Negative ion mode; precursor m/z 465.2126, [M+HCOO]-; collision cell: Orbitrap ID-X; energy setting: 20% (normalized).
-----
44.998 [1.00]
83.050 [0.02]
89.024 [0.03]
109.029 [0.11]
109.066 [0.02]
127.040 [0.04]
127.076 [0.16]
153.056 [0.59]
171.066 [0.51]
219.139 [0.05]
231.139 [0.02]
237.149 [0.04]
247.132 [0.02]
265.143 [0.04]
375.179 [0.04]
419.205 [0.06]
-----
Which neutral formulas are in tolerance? C23H32O7 (-1.0 ppm), C14H34F2N6O2S2 (-2.1 ppm), C12H25F5N10O (+2.6 ppm); 53 CHNOPSFCl formulas within 5 ppm. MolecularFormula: C23H32O7. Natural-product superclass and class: Terpenoids > Sesquiterpenoids. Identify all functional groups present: ester, lactone, alcohol. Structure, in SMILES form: CC(O)C(O)C=CC=CC(=O)OC1C=C2COC(=O)C2(O)C2(C)CCCC(C)(C)C12. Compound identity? threo-6'-Hydroxyustusolate C.
